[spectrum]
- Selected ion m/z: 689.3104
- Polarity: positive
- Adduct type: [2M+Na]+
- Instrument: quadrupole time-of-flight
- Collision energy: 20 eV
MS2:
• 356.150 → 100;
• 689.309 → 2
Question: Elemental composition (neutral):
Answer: C16H20FN5O2
